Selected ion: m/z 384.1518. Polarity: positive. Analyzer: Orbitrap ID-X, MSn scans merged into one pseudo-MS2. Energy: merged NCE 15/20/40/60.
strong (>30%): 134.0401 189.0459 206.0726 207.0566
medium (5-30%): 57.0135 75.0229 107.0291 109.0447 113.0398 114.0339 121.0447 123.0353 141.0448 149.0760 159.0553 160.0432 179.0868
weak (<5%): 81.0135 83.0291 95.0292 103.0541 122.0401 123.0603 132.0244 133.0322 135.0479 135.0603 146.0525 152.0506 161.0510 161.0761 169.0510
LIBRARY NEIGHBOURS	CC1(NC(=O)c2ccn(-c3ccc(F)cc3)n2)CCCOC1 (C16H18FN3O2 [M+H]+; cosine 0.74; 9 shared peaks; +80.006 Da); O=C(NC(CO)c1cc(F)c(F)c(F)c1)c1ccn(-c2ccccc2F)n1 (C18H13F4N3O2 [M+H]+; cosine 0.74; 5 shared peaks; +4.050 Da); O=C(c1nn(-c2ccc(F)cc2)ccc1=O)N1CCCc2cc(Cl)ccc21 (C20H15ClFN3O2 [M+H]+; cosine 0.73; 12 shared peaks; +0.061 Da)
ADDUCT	[M+H]+
CANDIDATE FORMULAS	C21H19F2N3O2 (0.0 ppm), C14H24F6NO2P (-0.9 ppm), C11H17F4N9O2 (+1.0 ppm), C12H25ClF3N3O5 (+2.7 ppm); 50 CHNOPSFCl formulas within 5 ppm
FORMULA	C21H19F2N3O2
PRECURSOR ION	C21H20F2N3O2+
GROUPS	amide; benzene ring; pyrazole; aryl fluoride
SMILES	n1(-c2ccccc2F)ccc(C(=O)NC2(c3ccc(F)cc3)CCOCC2)n1
